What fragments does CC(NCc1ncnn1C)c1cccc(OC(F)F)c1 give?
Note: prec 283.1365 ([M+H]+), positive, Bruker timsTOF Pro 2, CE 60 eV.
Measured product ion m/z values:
77.039 (100), 84.056 (48, C3H6N3+), 91.055 (41), 93.071 (27), 96.056 (21), 102.047 (7), 103.055 (82), 121.065 (65, C8H9O+), 131.050 (4, C9H7O+)
Ion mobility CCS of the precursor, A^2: 154.9
